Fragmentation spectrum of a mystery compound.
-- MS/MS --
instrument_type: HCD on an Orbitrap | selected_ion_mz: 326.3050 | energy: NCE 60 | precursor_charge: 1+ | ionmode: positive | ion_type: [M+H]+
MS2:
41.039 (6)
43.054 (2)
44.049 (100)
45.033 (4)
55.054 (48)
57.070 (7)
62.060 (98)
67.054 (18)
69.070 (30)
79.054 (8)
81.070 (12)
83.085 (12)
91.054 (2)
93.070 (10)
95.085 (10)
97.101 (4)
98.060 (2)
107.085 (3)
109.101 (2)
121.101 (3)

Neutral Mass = 325.2981
Precursor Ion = C20H40NO2+
Fragments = 95.085 C7H11+; 83.085 C6H11+; 81.070 C6H9+; 69.070 C5H9+; 67.054 C5H7+; 62.060 C2H8NO+; 55.054 C4H7+; 44.049 C2H6N+
Diagnostic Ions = 57.070 = butyl cation
Formula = C20H39NO2
Name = n-oleoylethanolamine
Smiles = CCCCCCCCC=CCCCCCCCC(=O)NCCO
